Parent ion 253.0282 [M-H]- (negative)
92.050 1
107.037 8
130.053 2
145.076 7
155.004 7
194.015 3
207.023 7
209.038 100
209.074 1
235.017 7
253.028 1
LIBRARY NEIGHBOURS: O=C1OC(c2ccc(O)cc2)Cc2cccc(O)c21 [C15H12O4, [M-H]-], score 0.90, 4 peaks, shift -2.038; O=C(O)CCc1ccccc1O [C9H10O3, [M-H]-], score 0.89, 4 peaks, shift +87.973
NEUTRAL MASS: 254.0361
FORMULA: C10H10N2O4S
FRAGMENTS: 235.017 C10H7N2O3S-, 209.038 C9H9N2O2S-, 207.023 C9H7N2O2S-, 194.015 C8H6N2O2S-, 155.004 C6H5NO2S-, 145.076 C9H9N2-
SMILES: O=C(O)CCC1=NS(=O)(=O)c2ccccc2N1
INSTRUMENT: Orbitrap ID-X
COLLISION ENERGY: NCE 45
